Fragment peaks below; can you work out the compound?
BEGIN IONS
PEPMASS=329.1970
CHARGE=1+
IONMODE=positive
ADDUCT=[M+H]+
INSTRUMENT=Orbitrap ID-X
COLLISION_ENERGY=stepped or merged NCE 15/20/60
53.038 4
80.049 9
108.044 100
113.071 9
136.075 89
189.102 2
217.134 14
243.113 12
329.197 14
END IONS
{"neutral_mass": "328.1899", "precursor_ion": "C18H25N4O2+", "fragments": "136.075 C8H10NO+; 108.044 C6H6NO+; 80.049 C5H6N+", "formula": "C18H24N4O2", "rdbe": "9", "groups": "amide; tertiary amine; pyridine; piperazine", "smiles": "CCOc1ccc(CN2CCN(C(=O)c3cccn3C)CC2)cn1", "name": "1-[(6-ETHOXYPYRIDIN-3-YL)METHYL]-4-(1-METHYL-1H-PYRROLE-2-CARBONYL)PIPERAZINE"}
